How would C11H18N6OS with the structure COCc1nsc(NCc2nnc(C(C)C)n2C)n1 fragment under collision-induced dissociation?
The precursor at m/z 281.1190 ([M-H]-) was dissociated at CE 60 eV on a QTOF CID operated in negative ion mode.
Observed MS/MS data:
high, >30%: 135.068 [C6H7N4-], 178.111
mid, 5-30%: 105.046 [C6H5N2-], 110.072 [C5H8N3-], 118.042 [C6H4N3-], 124.093, 133.053, 137.083 [C6H9N4-]
low, <5%: 92.026 [C4H2N3-], 109.064, 146.058, 162.078
